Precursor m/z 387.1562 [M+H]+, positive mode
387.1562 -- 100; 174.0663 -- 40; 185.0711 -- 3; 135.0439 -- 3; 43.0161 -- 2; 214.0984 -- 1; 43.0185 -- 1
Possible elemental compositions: C21H18N6O2 (-0.5 ppm), C16H29F2O4PS (-0.8 ppm), C11H24FN6O6P (+2.7 ppm); 60 CHNOPSFCl formulas within 5 ppm
Candidate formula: C21H18N6O2
Substructures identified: amide, benzene ring, pyridine, pyrazole
SMILES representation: Cc1c(C(=O)N2CC(c3nc(-c4ccncc4)no3)C2)cnn1-c1ccccc1
MS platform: Orbitrap ID-X
Collision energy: 20% (normalized)
